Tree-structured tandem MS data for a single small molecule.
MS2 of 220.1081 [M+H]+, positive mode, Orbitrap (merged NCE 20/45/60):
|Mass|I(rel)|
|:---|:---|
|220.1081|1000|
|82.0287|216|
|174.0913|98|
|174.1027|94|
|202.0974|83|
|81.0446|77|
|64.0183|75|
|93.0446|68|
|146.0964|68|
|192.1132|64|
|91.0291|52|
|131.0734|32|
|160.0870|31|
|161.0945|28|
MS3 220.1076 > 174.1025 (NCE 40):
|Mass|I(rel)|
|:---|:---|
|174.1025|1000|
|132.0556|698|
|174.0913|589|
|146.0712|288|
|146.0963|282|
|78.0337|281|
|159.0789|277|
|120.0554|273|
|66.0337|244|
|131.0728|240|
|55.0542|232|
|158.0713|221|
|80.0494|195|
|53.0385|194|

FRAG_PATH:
C11H14N3O2+ -(CH2O2)-> C10H12N3+
Formula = C11H13N3O2
Name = 5-(2,5-dimethyl-1H-pyrrol-1-yl)-1-methyl-1H-pyrazole-4-carboxylic acid
Smiles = c1nn(C)c(-n2c(C)ccc2C)c1C(=O)O
